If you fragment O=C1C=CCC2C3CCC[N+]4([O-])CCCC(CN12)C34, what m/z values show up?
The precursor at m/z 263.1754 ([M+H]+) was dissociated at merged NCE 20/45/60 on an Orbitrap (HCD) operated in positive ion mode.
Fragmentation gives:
96.0444 (3, C5H6NO+), 96.0807 (5, C6H10N+), 98.0964 (5, C6H12N+), 110.0600 (2, C6H8NO+), 110.0964 (4, C7H12N+), 122.0600 (2, C7H8NO+), 122.0964 (3, C8H12N+), 136.1121 (13, C9H14N+), 137.1200 (3, C9H15N+), 138.1277 (6, C9H16N+), 148.0757 (3, C9H10NO+), 148.1122 (2, C10H14N+), 150.1277 (10, C10H16N+), 159.0680 (4, C10H9NO+), 160.0758 (3, C10H10NO+), 177.1388 (5, C11H17N2+), 203.1181 (8, C12H15N2O+), 245.1651 (28, C15H21N2O+), 246.1730 (3, C15H22N2O+), 263.1757 (100, C15H23N2O2+)
